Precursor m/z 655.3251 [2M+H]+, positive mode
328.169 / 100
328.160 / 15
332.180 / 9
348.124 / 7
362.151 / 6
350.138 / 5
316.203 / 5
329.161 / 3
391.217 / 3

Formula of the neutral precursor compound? C18H21N3O3. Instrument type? Bruker timsTOF Pro 2. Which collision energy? 20 eV. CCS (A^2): 249.2.
